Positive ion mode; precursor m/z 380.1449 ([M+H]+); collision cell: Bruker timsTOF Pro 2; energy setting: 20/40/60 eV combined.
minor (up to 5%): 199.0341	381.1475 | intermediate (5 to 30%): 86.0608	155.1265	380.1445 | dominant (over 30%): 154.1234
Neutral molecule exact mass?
379.1366
Write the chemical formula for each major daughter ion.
154.1234 C9H16NO+; 86.0608 C4H8NO+
Fragment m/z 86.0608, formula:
C4H8NO+
Give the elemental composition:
C18H22FN3O3S
Note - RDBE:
9
Putative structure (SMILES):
COc1cc(F)cc2sc(NC(=O)C3COCCN3C3CCCC3)nc12
